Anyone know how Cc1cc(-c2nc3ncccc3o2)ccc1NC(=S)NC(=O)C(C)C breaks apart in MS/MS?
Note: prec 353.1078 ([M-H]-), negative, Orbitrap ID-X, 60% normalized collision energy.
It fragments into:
-----
Mz 41.9983 intensity 0.20
Mz 86.0610 intensity 1.00
Mz 131.0616 intensity 0.43
Mz 156.0568 intensity 0.20
Mz 224.0835 intensity 0.67
Mz 249.0782 intensity 0.09
-----
